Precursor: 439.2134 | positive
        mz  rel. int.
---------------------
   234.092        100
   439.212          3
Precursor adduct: [M+H]+
Top-ranked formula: C27H26N4O2
Main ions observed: 234.092 C16H12NO+
Annotated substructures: amide, benzene ring, pyridine, indole, piperidine
What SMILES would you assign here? C1CC(NC(=O)c2ccncc2)CCN1C(=O)c1cn(Cc2ccccc2)c2ccccc12
Instrument: Bruker timsTOF Pro 2
Collision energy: 20 eV
Collision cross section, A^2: 214.4
